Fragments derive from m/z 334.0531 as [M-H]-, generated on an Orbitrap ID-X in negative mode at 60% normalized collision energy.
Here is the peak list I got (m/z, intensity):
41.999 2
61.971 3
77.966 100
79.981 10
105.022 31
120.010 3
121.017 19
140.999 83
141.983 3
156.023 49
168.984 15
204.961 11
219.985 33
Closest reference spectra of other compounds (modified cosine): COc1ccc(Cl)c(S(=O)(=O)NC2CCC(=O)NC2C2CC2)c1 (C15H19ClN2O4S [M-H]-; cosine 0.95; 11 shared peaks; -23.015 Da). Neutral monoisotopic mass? 335.0594. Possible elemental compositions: C11H17N3O5S2 (-1.7 ppm), C10H12F2N5O4P (+2.6 ppm), C13H18ClNO5S (+2.9 ppm), C11H15ClFN5O2S (-4.6 ppm); 46 CHNOPSFCl formulas within 5 ppm. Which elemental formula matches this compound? C13H18ClNO5S. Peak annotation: 219.985 C7H7ClNO3S-, 79.981 H2NO2S-, 77.966 NO2S-. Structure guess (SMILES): COc1ccc(Cl)c(S(=O)(=O)NCC(C(=O)O)C(C)C)c1. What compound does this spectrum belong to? 2-[(2-chloro-5-methoxybenzenesulfonamido)methyl]-3-methylbutanoic acid.
